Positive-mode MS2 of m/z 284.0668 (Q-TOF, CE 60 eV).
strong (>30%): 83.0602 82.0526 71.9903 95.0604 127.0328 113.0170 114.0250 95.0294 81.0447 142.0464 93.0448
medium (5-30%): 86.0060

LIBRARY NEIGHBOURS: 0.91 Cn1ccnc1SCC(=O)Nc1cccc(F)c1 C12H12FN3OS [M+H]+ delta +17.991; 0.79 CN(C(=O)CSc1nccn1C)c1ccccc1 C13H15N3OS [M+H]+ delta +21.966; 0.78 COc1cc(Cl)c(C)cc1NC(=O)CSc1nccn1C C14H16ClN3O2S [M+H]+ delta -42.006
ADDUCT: [M+H]+
FORMULA: C12H11F2N3OS
FRAGMENTS: 127.0328 C5H7N2S+, 114.0250 C4H6N2S+, 113.0170 C4H5N2S+, 95.0294 C6H4F+, 83.0602 C4H7N2+, 82.0526 C4H6N2+, 81.0447 C4H5N2+, 71.9903 C2H2NS+
GROUPS: amide; thioether; benzene ring; imidazole; aryl fluoride
SMILES: O=C(CSc1nccn1C)Nc1c(F)cccc1F
